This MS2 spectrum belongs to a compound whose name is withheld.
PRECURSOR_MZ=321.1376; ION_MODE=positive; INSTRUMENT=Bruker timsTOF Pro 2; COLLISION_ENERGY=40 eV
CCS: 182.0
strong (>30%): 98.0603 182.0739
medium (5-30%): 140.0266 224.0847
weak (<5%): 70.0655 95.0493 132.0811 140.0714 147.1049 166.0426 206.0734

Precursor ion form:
[M+H]+
What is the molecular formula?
C17H21ClN2O2
Which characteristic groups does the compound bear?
amide; lactam; benzene ring; aryl chloride
Structural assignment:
CC1(C)CN(C(=O)CC2CCCC(=O)N2)c2cccc(Cl)c21
